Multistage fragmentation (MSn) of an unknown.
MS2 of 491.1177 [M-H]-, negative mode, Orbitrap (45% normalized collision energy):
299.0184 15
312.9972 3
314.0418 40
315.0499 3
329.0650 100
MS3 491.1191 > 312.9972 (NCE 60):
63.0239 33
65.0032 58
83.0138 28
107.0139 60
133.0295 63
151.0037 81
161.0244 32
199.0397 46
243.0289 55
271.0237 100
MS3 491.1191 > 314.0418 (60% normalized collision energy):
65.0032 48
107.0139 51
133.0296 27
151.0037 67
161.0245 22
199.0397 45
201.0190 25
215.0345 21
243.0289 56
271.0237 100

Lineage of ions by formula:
C23H23O12- -(C7H13O5)-> C16H10O7-
1. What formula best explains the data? C23H24O12
2. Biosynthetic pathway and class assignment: Shikimates and Phenylpropanoids; Flavonoids
3. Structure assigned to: Tricin 5-glucoside
4. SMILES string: COc1cc(-c2cc(=O)c3c(OC4OC(CO)C(O)C(O)C4O)cc(O)cc3o2)cc(OC)c1O
5. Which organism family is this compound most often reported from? Poaceae
